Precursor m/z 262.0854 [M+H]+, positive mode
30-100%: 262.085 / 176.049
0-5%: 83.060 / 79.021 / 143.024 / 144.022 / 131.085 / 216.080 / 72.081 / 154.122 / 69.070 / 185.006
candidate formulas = C8H17ClFNO5 (+0.7 ppm), C9H15N3O4S (-0.8 ppm), C9H12F5NO2 (-2.7 ppm); 14 CHNOPSFCl formulas within 5 ppm
formula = C9H15N3O4S
groups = carboxylic acid; sulfonamide; pyrazole
smiles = CN(C(C)(C)C(=O)O)S(=O)(=O)c1ccnn1C
instrument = Orbitrap ID-X
collision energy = NCE 20
